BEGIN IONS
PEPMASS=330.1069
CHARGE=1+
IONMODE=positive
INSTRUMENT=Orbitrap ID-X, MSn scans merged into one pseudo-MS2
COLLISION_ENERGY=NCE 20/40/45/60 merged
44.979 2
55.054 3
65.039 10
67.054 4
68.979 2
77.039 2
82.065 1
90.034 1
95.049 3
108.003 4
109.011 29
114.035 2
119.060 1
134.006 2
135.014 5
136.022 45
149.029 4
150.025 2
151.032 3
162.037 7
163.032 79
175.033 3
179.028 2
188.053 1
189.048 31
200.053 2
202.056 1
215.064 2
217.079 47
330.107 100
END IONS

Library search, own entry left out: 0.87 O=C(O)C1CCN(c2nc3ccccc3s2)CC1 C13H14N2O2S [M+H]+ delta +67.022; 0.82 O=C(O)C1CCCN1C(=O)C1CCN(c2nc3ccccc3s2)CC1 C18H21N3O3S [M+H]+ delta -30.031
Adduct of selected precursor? [M+H]+
Candidate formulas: C17H16FN3OS (-0.6 ppm), C20H15N3S (+2.9 ppm), C12H11F4N7 (-4.8 ppm); 32 CHNOPSFCl formulas within 5 ppm
Chemical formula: C17H16FN3OS
Which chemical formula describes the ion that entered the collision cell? C17H17FN3OS+
Formula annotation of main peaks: 217.079 C12H13N2S+; 189.048 C10H9N2S+; 163.032 C8H7N2S+; 136.022 C7H6NS+; 65.039 C5H5+
Candidate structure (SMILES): Fc1ccc(OCC2CCN(c3nc4ccccc4s3)C2)nc1
